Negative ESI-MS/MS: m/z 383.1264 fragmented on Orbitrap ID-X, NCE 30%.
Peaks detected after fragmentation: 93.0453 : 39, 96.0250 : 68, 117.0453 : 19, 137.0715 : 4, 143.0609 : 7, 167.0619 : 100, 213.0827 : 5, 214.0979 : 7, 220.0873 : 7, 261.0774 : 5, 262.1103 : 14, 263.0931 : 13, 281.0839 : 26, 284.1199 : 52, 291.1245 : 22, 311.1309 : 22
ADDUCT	[M-H]-
FORMULA	C18H17FN6O3
SMILES	CCN(CCc1cn(-c2cncc(C(=O)O)c2)nn1)C(=O)c1cncc(F)c1
